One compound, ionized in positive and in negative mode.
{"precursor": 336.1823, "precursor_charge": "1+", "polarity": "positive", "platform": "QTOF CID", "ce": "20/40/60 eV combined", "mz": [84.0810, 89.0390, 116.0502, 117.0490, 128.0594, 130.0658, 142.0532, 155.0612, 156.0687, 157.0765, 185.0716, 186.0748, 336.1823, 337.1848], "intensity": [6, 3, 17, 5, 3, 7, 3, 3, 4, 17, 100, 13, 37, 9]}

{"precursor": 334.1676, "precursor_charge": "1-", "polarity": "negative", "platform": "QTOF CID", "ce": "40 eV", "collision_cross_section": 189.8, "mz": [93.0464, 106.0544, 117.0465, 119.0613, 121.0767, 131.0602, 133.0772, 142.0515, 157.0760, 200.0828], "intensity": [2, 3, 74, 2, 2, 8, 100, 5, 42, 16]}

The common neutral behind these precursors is 335.1750 from 336.1823 as [M+H]+, 335.1749 from 334.1676 as [M-H]-.
{"formula": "C19H21N5O", "fragments": "from the [M+H]+ precursor, 185.0716 C11H9N2O+; 157.0765 C10H9N2+; 130.0658 C9H8N+; 116.0502 C8H6N+; 84.0810 C5H10N+", "smiles": "Cc1ccnn1-c1ccc(C(=O)N2CCCCC2c2ncc[nH]2)cc1", "name": "2-(1H-imidazol-2-yl)-1-[4-(5-methyl-1H-pyrazol-1-yl)benzoyl]piperidine"}
